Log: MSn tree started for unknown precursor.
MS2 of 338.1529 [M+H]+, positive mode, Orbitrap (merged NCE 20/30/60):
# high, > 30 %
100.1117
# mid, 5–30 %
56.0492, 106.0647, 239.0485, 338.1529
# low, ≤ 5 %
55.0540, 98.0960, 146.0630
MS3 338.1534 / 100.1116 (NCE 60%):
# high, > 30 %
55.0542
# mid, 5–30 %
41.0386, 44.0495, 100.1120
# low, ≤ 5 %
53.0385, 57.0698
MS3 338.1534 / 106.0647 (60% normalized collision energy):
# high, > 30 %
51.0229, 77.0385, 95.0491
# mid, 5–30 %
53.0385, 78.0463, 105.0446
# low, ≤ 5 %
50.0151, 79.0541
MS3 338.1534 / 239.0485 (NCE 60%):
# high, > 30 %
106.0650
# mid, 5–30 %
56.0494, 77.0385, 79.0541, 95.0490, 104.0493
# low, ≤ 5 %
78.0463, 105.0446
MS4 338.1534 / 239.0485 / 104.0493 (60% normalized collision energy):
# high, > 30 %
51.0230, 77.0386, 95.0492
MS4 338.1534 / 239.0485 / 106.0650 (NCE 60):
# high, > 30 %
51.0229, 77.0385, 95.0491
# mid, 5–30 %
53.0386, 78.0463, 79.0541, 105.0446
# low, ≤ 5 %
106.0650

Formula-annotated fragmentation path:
C16H24N3O3S+, minus C10H10N2O3S gives C6H14N+
C16H24N3O3S+, minus C9H16N2O3S gives C7H8N+
C16H24N3O3S+, minus C6H13N gives C10H11N2O3S+, minus C3H5NO3S gives C7H6N+
C16H24N3O3S+, minus C6H13N gives C10H11N2O3S+, minus C3H3NO3S gives C7H8N+
Formula: C16H23N3O3S
Smiles: CC1CCN(S(=O)(=O)NC2CCN(c3ccccc3)C2=O)CC1
Name: 4-methyl-N-(2-oxo-1-phenylpyrrolidin-3-yl)piperidine-1-sulfonamide
